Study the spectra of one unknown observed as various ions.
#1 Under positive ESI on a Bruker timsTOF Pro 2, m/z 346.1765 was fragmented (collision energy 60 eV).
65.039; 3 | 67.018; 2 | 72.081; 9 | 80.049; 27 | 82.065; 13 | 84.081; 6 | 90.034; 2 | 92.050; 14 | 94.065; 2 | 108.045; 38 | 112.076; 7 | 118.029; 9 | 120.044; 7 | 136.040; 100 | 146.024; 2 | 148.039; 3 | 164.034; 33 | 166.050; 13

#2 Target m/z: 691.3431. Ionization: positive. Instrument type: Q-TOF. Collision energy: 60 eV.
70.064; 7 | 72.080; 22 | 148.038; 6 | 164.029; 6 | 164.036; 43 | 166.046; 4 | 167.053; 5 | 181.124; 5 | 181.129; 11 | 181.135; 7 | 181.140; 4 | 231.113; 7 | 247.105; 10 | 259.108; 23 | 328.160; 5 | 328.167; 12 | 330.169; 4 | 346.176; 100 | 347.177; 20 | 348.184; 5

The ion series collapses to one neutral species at 345.1692 from 346.1765 as [M+H]+, 345.1679 from 691.3431 as [2M+H]+.
Which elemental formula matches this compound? C18H23N3O4. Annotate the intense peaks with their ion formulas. from the [M+H]+ precursor, 164.034 C8H6NO3+, 136.040 C7H6NO2+, 108.045 C6H6NO+, 92.050 C6H6N+, 80.049 C5H6N+. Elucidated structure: Cc1ncc(C(=O)O)cc1C(=O)N1CCC(C(=O)N2CCCC2)CC1. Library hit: 6-methyl-5-[4-(pyrrolidine-1-carbonyl)piperidine-1-carbonyl]pyridine-3-carboxylic acid.
